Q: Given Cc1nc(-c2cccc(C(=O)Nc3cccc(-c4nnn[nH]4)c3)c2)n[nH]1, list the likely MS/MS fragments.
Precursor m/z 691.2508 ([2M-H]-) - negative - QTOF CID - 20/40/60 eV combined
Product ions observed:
dominant (over 30%): [345.123]
intermediate (5 to 30%): [287.093	302.105	691.250]
minor (up to 5%): [246.079	273.077]
CCS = 269.4
